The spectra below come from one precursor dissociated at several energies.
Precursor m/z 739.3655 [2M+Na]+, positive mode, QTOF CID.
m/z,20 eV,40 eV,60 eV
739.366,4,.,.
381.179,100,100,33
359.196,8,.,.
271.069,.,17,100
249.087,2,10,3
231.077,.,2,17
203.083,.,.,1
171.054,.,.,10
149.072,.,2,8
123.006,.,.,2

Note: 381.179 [C20H26N2NaO4+] is the top peak at low CE, replaced by 271.069 [C12H12N2NaO4+] once the energy is high.
- Molecular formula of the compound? C20H26N2O4
- Connectivity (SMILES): O=C1CN(C(=O)CCC(=O)OC2CCCCCCC2)c2ccccc2N1
